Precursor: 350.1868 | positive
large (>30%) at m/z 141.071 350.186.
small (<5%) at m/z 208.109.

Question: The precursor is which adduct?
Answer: [M+H]+
Question: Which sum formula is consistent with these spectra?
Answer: C21H23N3O2
Question: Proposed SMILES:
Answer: Cc1c(C2CN(Cc3cccc4ccccc34)CC2C(=O)O)cnn1C
Question: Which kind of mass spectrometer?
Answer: Bruker timsTOF Pro 2
Question: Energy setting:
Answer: 20 eV
Question: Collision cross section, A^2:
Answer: 185.9
